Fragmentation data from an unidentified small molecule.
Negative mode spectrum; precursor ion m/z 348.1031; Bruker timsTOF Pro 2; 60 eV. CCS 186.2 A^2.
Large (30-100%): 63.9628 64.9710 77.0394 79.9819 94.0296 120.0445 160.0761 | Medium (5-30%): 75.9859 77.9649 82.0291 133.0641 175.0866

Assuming [M-H]-, what neutral mass results? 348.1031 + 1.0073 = 349.1104 Da.
Candidates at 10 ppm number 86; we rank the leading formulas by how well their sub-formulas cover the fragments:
C13H20FN3O5S -1.1 ppm, 100%
C16H19N3O4S +2.1 ppm, 100%
C14H24NO5PS -2.6 ppm, 100%
C11H20ClN7O2S +4.6 ppm, 100%
C15H24ClNO4S -3.1 ppm, 97%
Equal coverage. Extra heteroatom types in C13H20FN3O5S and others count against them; C16H19N3O4S stands (+2.1 ppm, RDBE 9).
Observed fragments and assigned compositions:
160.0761 C10H10NO-, loss of C6H8N2O3S
120.0445 C7H6NO-, loss of C9H12N2O3S
94.0296 C5H4NO-, loss of C11H14N2O3S
79.9819 H2NO2S-, loss of C16H16N2O2
64.9710 HO2S-, loss of C16H17N3O2
Matched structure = 1-benzoyl-N-[(3-ethyl-1,2-oxazol-5-yl)methyl]azetidine-3-sulfonamide, C16H19N3O4S, CCc1cc(CNS(=O)(=O)C2CN(C(=O)c3ccccc3)C2)on1
